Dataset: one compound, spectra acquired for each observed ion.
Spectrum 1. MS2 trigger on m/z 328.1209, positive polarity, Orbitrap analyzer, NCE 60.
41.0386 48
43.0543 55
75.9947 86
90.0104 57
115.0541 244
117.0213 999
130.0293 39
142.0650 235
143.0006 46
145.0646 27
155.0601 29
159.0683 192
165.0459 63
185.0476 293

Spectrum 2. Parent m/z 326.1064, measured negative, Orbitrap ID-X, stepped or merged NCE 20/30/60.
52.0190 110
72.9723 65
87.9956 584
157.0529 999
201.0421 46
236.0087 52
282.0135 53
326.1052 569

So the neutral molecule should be 327.1136 from 328.1209 as [M+H]+; 327.1137 from 326.1064 as [M-H]-.
{"formula": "C18H18ClN3O", "smiles": "CCCc1nn(C)c(C(=O)Nc2ccc3ccccc3c2)c1Cl"}
